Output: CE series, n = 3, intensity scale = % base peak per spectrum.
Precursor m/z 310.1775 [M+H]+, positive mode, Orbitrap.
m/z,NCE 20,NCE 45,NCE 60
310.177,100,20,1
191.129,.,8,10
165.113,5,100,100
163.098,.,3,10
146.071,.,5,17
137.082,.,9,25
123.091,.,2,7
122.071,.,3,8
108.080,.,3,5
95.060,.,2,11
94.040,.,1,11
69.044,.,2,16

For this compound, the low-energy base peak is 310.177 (C16H20N7+) and the high-energy base peak is 165.113 (C8H13N4+).
{"formula": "C16H19N7", "name": "3-{4-[4-(ethylamino)pyrimidin-2-yl]piperazin-1-yl}pyridine-2-carbonitrile", "smiles": "CCNc1ccnc(N2CCN(c3cccnc3C#N)CC2)n1"}
